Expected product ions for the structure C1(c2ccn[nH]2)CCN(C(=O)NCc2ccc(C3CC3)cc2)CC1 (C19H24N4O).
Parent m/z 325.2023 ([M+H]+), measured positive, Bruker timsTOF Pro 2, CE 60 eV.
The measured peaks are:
strong (>30%): 91.0550 [C7H7+] 115.0550 [C9H7+] 116.0627 [C9H8+] 131.0862 [C10H11+]
medium (5-30%): 80.0502 [C5H6N+] 81.0457 [C4H5N2+] 95.0619 [C5H7N2+] 103.0548 [C8H7+] 107.0616 [C6H7N2+] 128.0626 [C10H8+] 129.0702 [C10H9+] 135.0924 [C8H11N2+] 150.1038 [C8H12N3+] 152.1188 [C8H14N3+]
weak (<5%): 77.0392 [C6H5+] 93.0578 [C6H7N+] 105.0705 [C8H9+] 108.0813 [C7H10N+] 109.0767 [C6H9N2+] 119.0612 [C7H7N2+]
